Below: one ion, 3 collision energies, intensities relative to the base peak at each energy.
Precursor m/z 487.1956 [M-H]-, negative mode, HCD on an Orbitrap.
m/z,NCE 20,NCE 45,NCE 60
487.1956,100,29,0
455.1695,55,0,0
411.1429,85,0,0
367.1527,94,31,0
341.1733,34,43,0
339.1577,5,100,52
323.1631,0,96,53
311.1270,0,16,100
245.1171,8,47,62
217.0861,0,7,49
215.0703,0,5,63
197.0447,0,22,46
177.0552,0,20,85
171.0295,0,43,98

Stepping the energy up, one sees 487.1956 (C26H31O9-) lose its lead to 311.1270 (C19H19O4-).
Q: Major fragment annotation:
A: 455.1695 C25H27O8-, 411.1429 C23H23O7-, 367.1527 C22H23O5-, 341.1733 C21H25O4-, 339.1577 C21H23O4-, 323.1631 C21H23O3-, 311.1270 C19H19O4-, 245.1171 C15H17O3-
Q: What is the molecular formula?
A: C26H32O9
Q: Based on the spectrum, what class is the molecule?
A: Steroids and steroid derivatives / Steroid lactones
Q: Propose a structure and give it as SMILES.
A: C=C1CC2C3(C)C(=C(O)C(=O)C2(C)C2(C(=O)OC)C(=O)C(C)OC(=O)C12C)C(C)(C)C(=O)CC3O
